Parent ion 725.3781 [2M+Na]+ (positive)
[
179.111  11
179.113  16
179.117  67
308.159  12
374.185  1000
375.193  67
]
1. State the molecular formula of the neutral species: C18H26FN3O3
2. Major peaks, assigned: 179.117 C10H15N2O+
3. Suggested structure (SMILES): CCNC(=O)C1CCCN(C(=O)NC(C)COc2ccc(F)cc2)C1
4. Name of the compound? N3-ethyl-N1-[1-(4-fluorophenoxy)propan-2-yl]piperidine-1,3-dicarboxamide
5. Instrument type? Bruker timsTOF Pro 2
6. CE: 60 eV
7. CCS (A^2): 260.0
